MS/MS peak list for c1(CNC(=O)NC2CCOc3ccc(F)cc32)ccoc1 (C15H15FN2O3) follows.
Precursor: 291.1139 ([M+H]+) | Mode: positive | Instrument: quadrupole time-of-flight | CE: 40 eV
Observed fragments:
strong (over 30%): 123.061, 151.056, 103.055
medium (5 to 30%): 81.034, 77.039
weak (up to 5%): 133.045, 109.047, 125.041, 98.061, 97.045
